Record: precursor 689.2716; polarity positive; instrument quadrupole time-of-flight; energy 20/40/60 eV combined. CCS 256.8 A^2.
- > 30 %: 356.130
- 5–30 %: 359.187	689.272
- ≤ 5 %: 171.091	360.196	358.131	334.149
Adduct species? [2M+Na]+
What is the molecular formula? C16H17F2N5O
Interpreted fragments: 356.130 C16H17F2N5NaO+
Structure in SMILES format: O=C(c1nc2n(n1)CCCN2)N(Cc1ccc(F)cc1F)C1CC1
